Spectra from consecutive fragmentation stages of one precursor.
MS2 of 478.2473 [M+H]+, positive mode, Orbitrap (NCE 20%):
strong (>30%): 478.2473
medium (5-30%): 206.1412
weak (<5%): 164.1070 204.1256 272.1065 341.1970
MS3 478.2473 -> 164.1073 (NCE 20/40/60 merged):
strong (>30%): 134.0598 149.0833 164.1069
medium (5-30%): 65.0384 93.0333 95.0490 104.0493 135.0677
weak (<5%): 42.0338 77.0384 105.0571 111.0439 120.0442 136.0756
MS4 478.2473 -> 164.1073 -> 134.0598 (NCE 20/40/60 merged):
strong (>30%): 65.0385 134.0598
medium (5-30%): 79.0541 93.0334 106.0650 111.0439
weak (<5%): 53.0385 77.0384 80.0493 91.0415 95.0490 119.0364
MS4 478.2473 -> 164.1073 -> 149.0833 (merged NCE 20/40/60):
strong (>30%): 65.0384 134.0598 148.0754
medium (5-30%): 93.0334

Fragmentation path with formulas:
C23H36N5O4S+ -(C13H22N4O3S)-> C10H14NO+ -(C2H6)-> C8H8NO+
C23H36N5O4S+ -(C13H22N4O3S)-> C10H14NO+ -(CH3)-> C9H11NO+
Q: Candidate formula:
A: C23H35N5O4S
Q: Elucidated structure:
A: O=S(=O)(c1nn(CCC)cc1C(=O)NCCCC)N1CCN(c2ccccc2OCC)CC1
Q: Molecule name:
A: N-butyl-3-{[4-(2-ethoxyphenyl)piperazin-1-yl]sulfonyl}-1-propyl-1H-pyrazole-4-carboxamide
